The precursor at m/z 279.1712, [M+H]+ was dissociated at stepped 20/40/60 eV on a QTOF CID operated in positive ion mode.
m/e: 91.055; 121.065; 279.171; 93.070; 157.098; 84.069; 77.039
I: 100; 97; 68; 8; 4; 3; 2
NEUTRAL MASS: 278.1630
PRECURSOR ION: C15H23N2O3+
FRAGMENTS: 157.098 C7H13N2O2+; 121.065 C8H9O+; 93.070 C7H9+; 91.055 C7H7+; 84.069 C4H8N2+
DIAGNOSTIC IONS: 91.055 = benzyl/tropylium
FORMULA: C15H22N2O3
RDBE: 6
GROUPS: carboxylic acid, methoxy, tertiary amine, benzene ring, piperazine
SMILES: COc1ccccc1CN1CCN(C(C)C(=O)O)CC1
